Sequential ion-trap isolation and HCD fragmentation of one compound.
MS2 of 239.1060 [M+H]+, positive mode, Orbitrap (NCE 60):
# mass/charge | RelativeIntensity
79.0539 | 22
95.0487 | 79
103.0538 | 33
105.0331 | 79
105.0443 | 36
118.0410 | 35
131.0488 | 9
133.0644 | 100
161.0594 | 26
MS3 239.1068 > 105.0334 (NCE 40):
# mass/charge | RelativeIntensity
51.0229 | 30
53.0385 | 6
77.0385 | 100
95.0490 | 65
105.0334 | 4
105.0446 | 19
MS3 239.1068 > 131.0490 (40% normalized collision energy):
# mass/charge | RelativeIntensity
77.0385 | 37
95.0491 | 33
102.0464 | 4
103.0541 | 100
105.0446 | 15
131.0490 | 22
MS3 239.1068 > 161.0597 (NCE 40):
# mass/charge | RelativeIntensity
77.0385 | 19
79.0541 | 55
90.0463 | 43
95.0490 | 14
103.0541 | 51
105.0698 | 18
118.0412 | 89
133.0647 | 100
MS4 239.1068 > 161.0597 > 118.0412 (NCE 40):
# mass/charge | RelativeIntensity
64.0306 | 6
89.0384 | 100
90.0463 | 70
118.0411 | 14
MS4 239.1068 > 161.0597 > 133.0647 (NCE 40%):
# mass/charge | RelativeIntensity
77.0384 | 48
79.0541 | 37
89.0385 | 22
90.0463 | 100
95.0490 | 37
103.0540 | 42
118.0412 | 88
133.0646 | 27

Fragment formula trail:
C16H15O2+ -(C9H10O)-> C7H5O+
C16H15O2+ -(C7H8O)-> C9H7O+
C16H15O2+ -(C6H6)-> C10H9O2+ -(C2H3O)-> C8H6O+
C16H15O2+ -(C6H6)-> C10H9O2+ -(CO)-> C9H9O+
Empirical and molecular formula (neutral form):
C16H14O2
Biosynthetic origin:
Shikimates and Phenylpropanoids / Flavonoids
Compound:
4-Methoxychalcone
Report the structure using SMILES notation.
COc1ccc(C=CC(=O)c2ccccc2)cc1
